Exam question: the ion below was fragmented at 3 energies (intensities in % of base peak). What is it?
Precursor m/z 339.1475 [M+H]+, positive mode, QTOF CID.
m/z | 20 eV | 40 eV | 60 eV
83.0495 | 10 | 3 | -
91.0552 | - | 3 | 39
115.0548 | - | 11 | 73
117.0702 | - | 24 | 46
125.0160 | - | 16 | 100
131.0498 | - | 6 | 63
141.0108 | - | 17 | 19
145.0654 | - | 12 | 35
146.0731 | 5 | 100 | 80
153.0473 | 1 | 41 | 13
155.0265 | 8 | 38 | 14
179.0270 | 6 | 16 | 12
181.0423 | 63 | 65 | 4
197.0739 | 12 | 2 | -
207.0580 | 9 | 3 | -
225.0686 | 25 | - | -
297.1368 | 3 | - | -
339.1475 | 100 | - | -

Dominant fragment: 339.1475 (C17H24ClN2O3+) at low energy, 125.0160 (C7H6Cl+) at high energy.
formula	C17H23ClN2O3
smiles	O=C1CCN(Cc2cc(Cl)ccc2OCC2CCCO2)CCN1
